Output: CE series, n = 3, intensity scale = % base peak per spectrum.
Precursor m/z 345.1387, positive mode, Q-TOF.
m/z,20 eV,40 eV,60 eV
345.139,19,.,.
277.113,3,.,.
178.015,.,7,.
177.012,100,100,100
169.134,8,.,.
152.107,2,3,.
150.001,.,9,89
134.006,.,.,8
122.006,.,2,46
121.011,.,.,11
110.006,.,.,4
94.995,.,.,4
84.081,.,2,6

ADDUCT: [M+H]+
FORMULA: C17H20N4O2S
NAME: N-(1-cyclopropanecarbonylpiperidin-4-yl)-3-(thiophen-3-yl)-1H-pyrazole-4-carboxamide
SMILES: O=C(NC1CCN(C(=O)C2CC2)CC1)c1c[nH]nc1-c1ccsc1
